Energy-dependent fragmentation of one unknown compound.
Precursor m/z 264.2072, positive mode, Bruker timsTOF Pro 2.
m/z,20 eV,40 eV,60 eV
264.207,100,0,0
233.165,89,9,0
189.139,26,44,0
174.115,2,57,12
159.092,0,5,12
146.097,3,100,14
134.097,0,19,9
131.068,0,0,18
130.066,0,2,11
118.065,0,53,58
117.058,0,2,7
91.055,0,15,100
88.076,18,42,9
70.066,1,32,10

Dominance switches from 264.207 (C15H26N3O+) to 91.055 (C7H7+) across the collision energy range.
1. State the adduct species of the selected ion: [M+H]+
2. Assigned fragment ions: 233.165 C14H21N2O+; 189.139 C12H17N2+; 174.115 C11H14N2+; 159.092 C10H11N2+; 146.097 C10H12N+; 134.097 C9H12N+; 130.066 C9H8N+; 118.065 C8H8N+
3. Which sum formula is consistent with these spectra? C15H25N3O
4. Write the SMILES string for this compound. CNCC(O)CN1CCN(c2cccc(C)c2)CC1
